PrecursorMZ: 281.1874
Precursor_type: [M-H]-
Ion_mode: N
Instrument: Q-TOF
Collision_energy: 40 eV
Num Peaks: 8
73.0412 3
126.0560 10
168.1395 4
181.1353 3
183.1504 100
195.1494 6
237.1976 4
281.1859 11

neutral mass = 282.1943
precursor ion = C15H25N2O3-
fragments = 237.1976 C14H25N2O-; 195.1494 C11H19N2O-; 183.1504 C10H19N2O-; 168.1395 C10H18NO-; 126.0560 C6H8NO2-
neutral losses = CO2 (carbon dioxide) to 237.1976
formula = C15H26N2O3
rdbe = 4
groups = carboxylic acid, amide, tertiary amine, pyrrolidine
smiles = C1(C)CCCC(NC(=O)CN2CCC(C(=O)O)C2)C1C
